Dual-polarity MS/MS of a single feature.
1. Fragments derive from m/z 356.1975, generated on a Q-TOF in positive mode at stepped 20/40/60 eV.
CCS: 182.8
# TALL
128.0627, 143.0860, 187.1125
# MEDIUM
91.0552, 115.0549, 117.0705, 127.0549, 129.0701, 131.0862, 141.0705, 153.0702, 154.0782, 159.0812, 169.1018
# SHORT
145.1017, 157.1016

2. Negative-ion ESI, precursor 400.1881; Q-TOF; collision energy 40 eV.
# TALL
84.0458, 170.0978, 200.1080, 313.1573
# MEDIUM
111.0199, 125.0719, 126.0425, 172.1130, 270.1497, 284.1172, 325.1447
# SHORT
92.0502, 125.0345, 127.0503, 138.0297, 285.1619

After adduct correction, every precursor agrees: 355.1902 from 356.1975 as [M+H]+, 355.1899 from 400.1881 as [M+HCOO]-.
formula	C20H25N3O3
fragments	from the [M+H]+ precursor, 187.1125 C13H15O+, 169.1018 C13H13+, 143.0860 C11H11+, 141.0705 C11H9+, 128.0627 C10H8+
smiles	C1COCCC12Cc1ccccc1C2NC(=O)Nc1c(C)noc1CC
